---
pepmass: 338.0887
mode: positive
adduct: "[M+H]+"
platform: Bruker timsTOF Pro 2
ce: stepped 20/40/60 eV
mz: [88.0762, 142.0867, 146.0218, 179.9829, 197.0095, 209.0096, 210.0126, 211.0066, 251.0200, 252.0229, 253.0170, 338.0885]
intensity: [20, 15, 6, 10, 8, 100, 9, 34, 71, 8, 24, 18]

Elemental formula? C13H15ClF3N3O2
SMILES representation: O=C(CCNc1ncc(C(F)(F)F)cc1Cl)N1CCOCC1
